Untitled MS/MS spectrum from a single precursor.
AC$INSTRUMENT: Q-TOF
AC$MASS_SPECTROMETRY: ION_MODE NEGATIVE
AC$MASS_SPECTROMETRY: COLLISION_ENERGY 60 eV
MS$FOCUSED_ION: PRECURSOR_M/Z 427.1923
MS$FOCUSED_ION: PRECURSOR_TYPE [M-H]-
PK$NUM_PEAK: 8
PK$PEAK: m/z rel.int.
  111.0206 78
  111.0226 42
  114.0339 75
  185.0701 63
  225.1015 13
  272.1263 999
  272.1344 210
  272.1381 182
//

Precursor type [M-H]-; M(neutral) = 427.1923 + 1.0073 = 428.1996 Da.
Elemental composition C23H29ClN4O2 (+3.9 ppm, RDBE 11), picked from 132 formulas within 10 ppm.
MS2 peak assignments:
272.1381 C15H18N3O2-, loss of C8H10ClN
272.1263 C14H16N4O2-, loss of C9H12Cl
185.0701 C11H9N2O-, loss of C12H19ClN2O
114.0339 C8H4N-, loss of C15H24ClN3O2
Match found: C23H29ClN4O2 / CC(C)C(NC(=O)c1ccccc1Cl)C(=O)NCC1CCN(c2ccncc2)CC1
